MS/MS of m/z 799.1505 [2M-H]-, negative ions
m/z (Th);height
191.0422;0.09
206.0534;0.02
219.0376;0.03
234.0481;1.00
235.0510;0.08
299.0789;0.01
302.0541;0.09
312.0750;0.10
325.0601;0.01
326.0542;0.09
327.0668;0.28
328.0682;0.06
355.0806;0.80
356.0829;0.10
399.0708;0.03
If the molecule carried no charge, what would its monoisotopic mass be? 400.0783. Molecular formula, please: C19H11F3N4O3. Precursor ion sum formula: C38H21F6N8O6-. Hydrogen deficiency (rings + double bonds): 15. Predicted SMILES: O=C(O)CCc1nc2cc(F)c(F)cc2c2nc(=O)c(-c3ccc(F)cc3)nn12. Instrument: Bruker timsTOF Pro 2. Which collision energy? 60 eV. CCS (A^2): 245.7.
